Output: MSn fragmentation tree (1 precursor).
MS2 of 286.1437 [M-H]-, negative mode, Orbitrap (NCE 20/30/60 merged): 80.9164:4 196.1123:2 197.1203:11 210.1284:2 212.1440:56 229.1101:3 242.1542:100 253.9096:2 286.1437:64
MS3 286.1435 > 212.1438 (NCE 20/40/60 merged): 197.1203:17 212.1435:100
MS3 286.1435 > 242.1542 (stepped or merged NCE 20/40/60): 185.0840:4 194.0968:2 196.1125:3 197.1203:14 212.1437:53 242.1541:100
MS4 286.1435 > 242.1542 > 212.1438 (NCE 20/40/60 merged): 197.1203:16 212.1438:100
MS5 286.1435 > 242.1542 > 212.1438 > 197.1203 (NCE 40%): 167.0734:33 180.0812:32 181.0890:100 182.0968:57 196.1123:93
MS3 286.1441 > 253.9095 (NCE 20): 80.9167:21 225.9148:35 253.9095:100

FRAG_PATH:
C17H20NO3- -(C2H2O3)-> C15H18N-
C17H20NO3- -(CO2)-> C16H20NO- -(CH2O)-> C15H18N- -(CH3)-> C14H15N-
Formula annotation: C17H21NO3. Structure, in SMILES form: CCc1cccc2c3c([nH]c12)C(CC)(CC(=O)O)OCC3. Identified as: etodolac.
